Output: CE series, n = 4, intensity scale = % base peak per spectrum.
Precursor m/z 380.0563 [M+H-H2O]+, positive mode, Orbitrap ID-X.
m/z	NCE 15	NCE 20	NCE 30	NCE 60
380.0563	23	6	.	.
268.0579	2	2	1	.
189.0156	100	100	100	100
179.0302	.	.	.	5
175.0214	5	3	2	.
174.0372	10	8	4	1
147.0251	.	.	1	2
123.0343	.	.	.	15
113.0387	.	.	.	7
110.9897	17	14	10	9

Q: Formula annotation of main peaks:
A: 189.0156 C8H4F3O2+
Q: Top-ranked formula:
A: C18H14F3NO4S
Q: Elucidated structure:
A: O=C(NCC(O)c1ccc(-c2cccs2)o1)c1ccc(OC(F)(F)F)cc1
